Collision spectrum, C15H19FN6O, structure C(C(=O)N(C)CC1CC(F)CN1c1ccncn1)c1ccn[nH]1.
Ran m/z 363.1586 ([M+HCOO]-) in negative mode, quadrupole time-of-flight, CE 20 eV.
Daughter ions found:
94.0420:42 107.0240:56[C5H3N2O-] 107.0288:75 138.0673:281[C6H8N3O-] 202.0965:148 297.1473:999[C15H17N6O-] 317.1520:413[C15H18FN6O-] 317.1616:63
